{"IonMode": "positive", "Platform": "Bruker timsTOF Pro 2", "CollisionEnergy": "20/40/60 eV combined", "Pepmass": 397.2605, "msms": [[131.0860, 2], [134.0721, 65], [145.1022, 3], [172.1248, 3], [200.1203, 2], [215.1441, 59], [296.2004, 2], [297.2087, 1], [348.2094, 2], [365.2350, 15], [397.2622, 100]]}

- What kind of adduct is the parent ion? [M+H]+
- Exact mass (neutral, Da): 396.2525
- What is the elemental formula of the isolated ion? C23H33N4O2+
- MS2 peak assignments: 365.2350 C22H29N4O+; 215.1441 C15H19O+; 172.1248 C13H16+; 134.0721 C7H8N3+
- Formula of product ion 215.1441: C15H19O+
- What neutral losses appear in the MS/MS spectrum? CH4O (methanol) to 365.2350
- What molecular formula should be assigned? C23H32N4O2
- Double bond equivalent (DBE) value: 10
- Functional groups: amide; methoxy; benzene ring
- 2D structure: COCc1nc2n(n1)CC(NC(=O)c1ccc3c(c1)C(C)(C)CCC3(C)C)CC2
